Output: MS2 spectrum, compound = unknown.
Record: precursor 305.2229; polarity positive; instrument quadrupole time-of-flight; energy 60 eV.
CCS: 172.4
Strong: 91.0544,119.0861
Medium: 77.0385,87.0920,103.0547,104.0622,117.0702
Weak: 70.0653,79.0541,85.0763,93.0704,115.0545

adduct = [M+H]+
formula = C18H28N2O2
smiles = CCC(CO)N1CCN(C(=O)Cc2cc(C)ccc2C)CC1
name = 2-(2,5-dimethylphenyl)-1-[4-(1-hydroxybutan-2-yl)piperazin-1-yl]ethan-1-one
